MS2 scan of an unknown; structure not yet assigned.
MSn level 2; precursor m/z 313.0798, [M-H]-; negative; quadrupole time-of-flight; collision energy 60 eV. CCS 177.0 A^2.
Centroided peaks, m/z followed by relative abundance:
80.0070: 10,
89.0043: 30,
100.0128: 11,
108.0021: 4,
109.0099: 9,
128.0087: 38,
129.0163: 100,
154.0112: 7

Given [M-H]-, one obtains M = 313.0798 + 1.0073 = 314.0871 Da.
Mass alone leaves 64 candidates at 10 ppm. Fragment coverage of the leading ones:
C10H12F2N8S -0.9 ppm, 100%
C17H12F2N2O2 +1.2 ppm, 100%
C14H13F3N2O3 -2.4 ppm, 100%
Equal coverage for C17H12F2N2O2 and C10H12F2N8S in the MS/MS; the formula we report is C17H12F2N2O2 (+1.2 ppm, RDBE 12).
Assign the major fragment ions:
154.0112 C7H2F2NO-, loss of C10H9NO
129.0163 C6H3F2O-, loss of C11H8N2O
128.0087 C6H2F2O-, loss of C11H9N2O
109.0099 C6H2FO-, loss of C11H9FN2O
108.0021 C6HFO-, loss of C11H10FN2O
100.0128 C5H2F2-, loss of C12H9N2O2
80.0070 C5HF-, loss of C12H10FN2O2
Substructure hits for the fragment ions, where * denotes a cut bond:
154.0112 *NC(=O)c1cc(F)c(*)c(F)c1
129.0163 *c1cc(F)c(O)c(F)c1
128.0087 *c1cc(F)c(O)c(F)c1
The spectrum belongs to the C17H12F2N2O2 compound O=C(NCc1ccnc2ccccc12)c1cc(F)c(O)c(F)c1.
